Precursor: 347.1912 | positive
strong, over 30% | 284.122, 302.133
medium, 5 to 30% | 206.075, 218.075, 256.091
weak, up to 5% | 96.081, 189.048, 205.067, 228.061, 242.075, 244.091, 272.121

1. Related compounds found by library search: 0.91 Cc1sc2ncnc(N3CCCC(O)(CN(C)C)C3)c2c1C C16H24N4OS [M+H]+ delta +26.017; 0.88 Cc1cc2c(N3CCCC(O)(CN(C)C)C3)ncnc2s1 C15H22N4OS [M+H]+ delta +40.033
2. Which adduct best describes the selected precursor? [M+H]+
3. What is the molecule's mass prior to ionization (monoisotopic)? 346.1827
4. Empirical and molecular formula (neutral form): C18H26N4OS
5. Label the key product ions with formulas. 302.133 C16H20N3OS+, 284.122 C16H18N3S+, 206.075 C10H12N3S+
6. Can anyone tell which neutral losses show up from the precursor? C2H7N (dimethylamine or ethylamine) to 302.133
7. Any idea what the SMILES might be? CN(C)CC1(O)CCCN(c2ncnc3sc4c(c23)CCCC4)C1
8. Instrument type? Bruker timsTOF Pro 2
9. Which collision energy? 40 eV
10. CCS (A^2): 182.6
